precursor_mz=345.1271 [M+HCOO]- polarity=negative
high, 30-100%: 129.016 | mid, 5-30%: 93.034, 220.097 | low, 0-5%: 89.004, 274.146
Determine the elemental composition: C14H18F2N2O3. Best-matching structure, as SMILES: O=C(NCCOc1ccc(F)c(F)c1)NCC1CCOC1. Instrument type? Bruker timsTOF Pro 2. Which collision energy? 40 eV. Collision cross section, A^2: 182.6.
